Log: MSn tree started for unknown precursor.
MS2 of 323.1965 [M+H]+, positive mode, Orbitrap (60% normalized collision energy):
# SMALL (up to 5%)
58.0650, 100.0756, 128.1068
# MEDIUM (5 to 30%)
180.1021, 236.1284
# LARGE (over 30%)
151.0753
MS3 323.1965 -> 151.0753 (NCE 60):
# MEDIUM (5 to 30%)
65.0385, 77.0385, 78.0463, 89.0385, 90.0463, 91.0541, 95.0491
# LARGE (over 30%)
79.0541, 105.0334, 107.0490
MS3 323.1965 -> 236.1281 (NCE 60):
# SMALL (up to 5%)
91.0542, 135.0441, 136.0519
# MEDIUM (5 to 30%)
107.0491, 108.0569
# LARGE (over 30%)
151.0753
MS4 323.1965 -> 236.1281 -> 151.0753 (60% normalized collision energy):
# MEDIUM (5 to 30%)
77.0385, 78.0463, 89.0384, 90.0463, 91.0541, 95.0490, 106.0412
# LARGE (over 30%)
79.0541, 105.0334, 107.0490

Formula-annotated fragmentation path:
C17H27N2O4+ -(C8H16N2O2)-> C9H11O2+
C17H27N2O4+ -(C4H9NO)-> C13H18NO3+ -(C4H7NO)-> C9H11O2+
1. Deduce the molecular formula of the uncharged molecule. C17H26N2O4
2. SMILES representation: COc1ccc(CC(=O)NCCCN2CCOCC2)cc1OC
